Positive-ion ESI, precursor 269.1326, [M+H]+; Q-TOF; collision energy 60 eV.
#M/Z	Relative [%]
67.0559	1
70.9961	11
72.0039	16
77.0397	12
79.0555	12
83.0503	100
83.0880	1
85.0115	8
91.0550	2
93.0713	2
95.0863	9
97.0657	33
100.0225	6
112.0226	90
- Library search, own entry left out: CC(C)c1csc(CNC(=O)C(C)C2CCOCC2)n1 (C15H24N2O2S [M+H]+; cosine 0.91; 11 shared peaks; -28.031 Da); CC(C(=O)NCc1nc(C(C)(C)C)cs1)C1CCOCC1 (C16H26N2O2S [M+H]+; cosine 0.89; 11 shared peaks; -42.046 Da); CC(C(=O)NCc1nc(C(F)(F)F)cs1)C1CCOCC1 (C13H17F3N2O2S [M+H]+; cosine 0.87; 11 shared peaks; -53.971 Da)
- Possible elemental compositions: C13H17F5 (+1.1 ppm), C11H14F2N6 (+1.9 ppm), C13H20N2O2S (+2.9 ppm), C18H17FO (-3.8 ppm), C8H21ClN6S (+6.1 ppm); 19 CHNOPSFCl formulas within 10 ppm
- Assigned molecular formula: C13H20N2O2S
- What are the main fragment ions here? 112.0226 C5H6NS+; 97.0657 C6H9O+; 83.0503 C5H7O+; 79.0555 C6H7+; 77.0397 C6H5+
- Substructure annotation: amide; thiazole
- Structure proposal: Cc1csc(CNC(=O)C(C)C2CCOCC2)n1
